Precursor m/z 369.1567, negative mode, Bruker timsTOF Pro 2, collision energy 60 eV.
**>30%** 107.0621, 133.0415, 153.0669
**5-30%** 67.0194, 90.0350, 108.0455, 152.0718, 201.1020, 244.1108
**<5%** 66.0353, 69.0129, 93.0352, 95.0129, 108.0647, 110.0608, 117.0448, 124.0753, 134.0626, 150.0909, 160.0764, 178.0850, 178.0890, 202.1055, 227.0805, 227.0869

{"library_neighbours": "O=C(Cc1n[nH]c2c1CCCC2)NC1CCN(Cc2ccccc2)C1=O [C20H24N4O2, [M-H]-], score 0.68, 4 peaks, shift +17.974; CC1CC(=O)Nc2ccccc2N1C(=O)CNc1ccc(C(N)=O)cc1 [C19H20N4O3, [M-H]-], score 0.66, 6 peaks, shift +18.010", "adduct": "[M-H]-", "formula": "C19H22N4O4", "fragments": "153.0669 C7H9N2O2-, 133.0415 C7H5N2O-, 107.0621 C6H7N2-", "rdbe": "11", "smiles": "CNC(=O)Nc1cccc(NC(=O)C2CCCCN2C(=O)c2ccco2)c1"}
